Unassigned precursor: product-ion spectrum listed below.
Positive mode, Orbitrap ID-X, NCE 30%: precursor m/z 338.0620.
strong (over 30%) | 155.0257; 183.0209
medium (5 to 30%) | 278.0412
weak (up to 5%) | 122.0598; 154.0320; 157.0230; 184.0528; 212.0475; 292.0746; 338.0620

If [M+H]+ is correct, the neutral compound is 338.0620 - 1.0073 = 337.0547 Da.
Accurate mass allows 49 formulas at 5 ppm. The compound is C16H16ClNO3S (+2.3 ppm, 9 rings plus double bonds).
Here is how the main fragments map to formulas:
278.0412 C14H13ClNOS+, loss of C2H4O2
183.0209 C9H8ClO2+, loss of C7H9NOS
155.0257 C8H8ClO+, loss of C8H9NO2S
Fragment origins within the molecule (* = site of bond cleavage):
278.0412 *C(c1ccccc1Cl)N1CCC2SC(=O)C=C2C1
183.0209 *C(C(=O)OC)c1ccccc1Cl
155.0257 *C(=O)C(*)c1ccccc1Cl
It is clopidogrel thiolactone, C16H16ClNO3S; SMILES string COC(=O)C(c1ccccc1Cl)N1CCC2SC(=O)C=C2C1.
Which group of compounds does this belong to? Amino acids, peptides, and analogues
